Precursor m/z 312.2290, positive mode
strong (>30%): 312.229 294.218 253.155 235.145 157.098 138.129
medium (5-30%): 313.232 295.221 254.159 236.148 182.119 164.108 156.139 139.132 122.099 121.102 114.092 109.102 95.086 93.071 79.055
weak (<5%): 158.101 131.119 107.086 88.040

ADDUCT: [M+H]+
CANDIDATE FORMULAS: C16H29N3O3 (+2.7 ppm), C10H30N7O2P (+6.0 ppm), C9H26FN9O2 (+7.6 ppm), C11H27F2N7O (-9.0 ppm); 11 CHNOPSFCl formulas within 10 ppm
FORMULA: C16H29N3O3
PRECURSOR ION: C16H30N3O3+
RDBE: 4
SMILES: CCCNC(=O)CCNC(=O)N1CCC2(O)CCCCC2C1
NAME: 3-[(4a-hydroxy-decahydroisoquinoline-2-carbonyl)amino]-N-propylpropanamide
INSTRUMENT: Bruker timsTOF Pro 2
COLLISION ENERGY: 20/40/60 eV combined
CCS: 181.1
